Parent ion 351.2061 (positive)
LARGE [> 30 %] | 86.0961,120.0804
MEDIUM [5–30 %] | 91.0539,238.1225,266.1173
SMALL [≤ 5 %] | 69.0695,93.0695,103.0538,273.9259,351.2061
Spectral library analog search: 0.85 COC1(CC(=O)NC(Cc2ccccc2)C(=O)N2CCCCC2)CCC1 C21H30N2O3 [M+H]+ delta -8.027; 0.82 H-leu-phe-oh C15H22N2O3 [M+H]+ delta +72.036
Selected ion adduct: [M+H]+
Formulas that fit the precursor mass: C14H27F5N2O2 (-1.3 ppm), C22H26N2O2 (-1.7 ppm), C13H28FN6O2P (-2.0 ppm), C15H26N8S (-3.7 ppm), C17H29F3N2S (-4.4 ppm); 17 CHNOPSFCl formulas within 5 ppm
Formula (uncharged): C22H26N2O2
MS2 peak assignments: 266.1173 C17H16NO2+, 238.1225 C16H16NO+, 120.0804 C8H10N+, 91.0539 C7H7+, 86.0961 C5H12N+
Diagnostic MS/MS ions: 120.0804 = phenylalanine immonium; 91.0539 = benzyl/tropylium
Output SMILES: O=C(Cc1ccccc1)NC(Cc1ccccc1)C(=O)N1CCCCC1
Instrument: Orbitrap ID-X
Collision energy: stepped or merged NCE 15/20/60
